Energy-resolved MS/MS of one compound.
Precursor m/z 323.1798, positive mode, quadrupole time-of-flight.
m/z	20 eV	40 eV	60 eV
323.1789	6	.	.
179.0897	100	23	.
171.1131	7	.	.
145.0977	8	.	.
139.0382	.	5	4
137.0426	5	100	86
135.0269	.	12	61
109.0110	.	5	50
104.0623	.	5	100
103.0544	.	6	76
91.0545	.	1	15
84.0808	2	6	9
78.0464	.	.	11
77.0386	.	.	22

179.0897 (C11H15S+) rules the low-energy spectrum, and 104.0623 (C8H8+) rules the high-energy one.
{"adduct": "[M+H]+", "fragments": "179.0897 C11H15S+, 137.0426 C8H9S+, 135.0269 C8H7S+, 109.0110 C6H5S+, 104.0623 C8H8+, 103.0544 C8H7+, 91.0545 C7H7+, 78.0464 C6H6+", "formula": "C17H26N2O2S", "smiles": "CC(C)Sc1ccc(C(C)NC(=O)N2CCCC(O)C2)cc1"}
